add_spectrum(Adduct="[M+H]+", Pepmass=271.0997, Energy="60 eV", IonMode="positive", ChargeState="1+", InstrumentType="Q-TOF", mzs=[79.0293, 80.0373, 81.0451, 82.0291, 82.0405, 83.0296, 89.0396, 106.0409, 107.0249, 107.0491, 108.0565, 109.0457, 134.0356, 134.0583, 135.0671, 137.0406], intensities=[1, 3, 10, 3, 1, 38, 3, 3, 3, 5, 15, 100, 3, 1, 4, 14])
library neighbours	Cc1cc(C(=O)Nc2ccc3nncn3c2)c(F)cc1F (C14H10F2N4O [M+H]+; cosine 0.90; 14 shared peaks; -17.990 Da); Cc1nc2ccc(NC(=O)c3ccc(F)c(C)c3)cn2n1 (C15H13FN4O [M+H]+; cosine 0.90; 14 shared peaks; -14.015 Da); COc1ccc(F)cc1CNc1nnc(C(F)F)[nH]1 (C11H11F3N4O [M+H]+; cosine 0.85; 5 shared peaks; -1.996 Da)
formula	C14H11FN4O
diagnostic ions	109.0457 = fluorobenzyl
smiles	Cc1cc(F)ccc1C(=O)Nc1ccc2nncn2c1
